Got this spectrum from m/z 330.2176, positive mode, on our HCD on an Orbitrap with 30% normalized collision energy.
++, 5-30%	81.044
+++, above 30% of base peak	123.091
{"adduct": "[M+H]+", "formula": "C19H27N3O2", "fragments": "123.091 C7H11N2+, 81.044 C4H5N2+", "smiles": "O(C)c1cc2c(cc1OC)CCN(Cc1cnn(C(C)C)c1)CC2"}
